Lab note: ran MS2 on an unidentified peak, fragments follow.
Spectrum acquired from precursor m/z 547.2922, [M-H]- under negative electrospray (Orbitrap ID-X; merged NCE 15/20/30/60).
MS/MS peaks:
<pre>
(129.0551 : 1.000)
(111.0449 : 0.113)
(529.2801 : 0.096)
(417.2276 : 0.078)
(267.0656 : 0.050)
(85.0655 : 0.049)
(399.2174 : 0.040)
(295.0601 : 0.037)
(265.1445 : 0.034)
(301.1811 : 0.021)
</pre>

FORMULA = C30H44O9
CLASS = Lipids and lipid-like molecules > Prenol lipids
SMILES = CC12C(O)C(=O)C3=C(C(O)CC4C3(C)CCC(O)C4(C)C)C1(C)C(=O)CC2C(C)(O)CC(=O)CC(C)C(=O)O
NAME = 20-Hydroxylganoderic acid G
